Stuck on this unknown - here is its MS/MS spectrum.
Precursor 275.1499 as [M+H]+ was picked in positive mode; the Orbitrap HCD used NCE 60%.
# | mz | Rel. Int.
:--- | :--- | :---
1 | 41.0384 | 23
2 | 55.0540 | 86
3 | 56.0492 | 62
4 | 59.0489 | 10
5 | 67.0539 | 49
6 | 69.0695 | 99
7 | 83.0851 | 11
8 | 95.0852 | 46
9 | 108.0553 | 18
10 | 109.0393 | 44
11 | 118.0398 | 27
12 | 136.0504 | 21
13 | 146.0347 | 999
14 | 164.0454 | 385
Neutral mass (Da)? 274.1430
Peak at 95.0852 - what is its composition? C7H11+
Composition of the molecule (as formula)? C14H18N4O2
Rings/DBs: 8
Functional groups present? amide; pyrazole; pyrimidine
What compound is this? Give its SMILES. CC1(C)CC(NC(=O)c2cnn3cccnc23)CCO1
